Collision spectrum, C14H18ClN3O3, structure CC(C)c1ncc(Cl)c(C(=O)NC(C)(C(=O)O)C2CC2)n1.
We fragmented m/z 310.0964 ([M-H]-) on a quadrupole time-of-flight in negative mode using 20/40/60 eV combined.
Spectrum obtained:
DOMINANT, 30-100%: 310.0958 [C14H17ClN3O3-]	266.1057 [C13H17ClN3O-]	230.1293 [C13H16N3O-]	155.0378 [C7H8ClN2-] | INTERMEDIATE, 5-30%: 215.1053	197.0481	169.0536	110.0607 [C6H8NO-] | MINOR, 0-5%: 214.0977 [C12H12N3O-]
